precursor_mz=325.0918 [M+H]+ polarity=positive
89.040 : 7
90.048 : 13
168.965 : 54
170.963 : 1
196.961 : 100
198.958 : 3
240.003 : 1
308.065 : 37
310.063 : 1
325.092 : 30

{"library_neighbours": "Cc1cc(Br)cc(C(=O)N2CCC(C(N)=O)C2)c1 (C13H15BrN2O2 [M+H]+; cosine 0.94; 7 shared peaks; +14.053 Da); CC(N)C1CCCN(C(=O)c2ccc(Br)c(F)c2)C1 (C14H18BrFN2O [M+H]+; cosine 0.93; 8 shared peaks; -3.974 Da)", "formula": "C15H21BrN2O", "fragments": "308.065 C15H19BrNO+; 196.961 C8H6BrO+; 168.965 C7H6Br+; 90.048 C7H6+; 89.040 C7H5+", "rdbe": "6", "smiles": "Cc1c(Br)cccc1C(=O)N1CCCC(C(C)N)C1", "instrument": "Bruker timsTOF Pro 2", "collision_energy": "20/40/60 eV combined"}
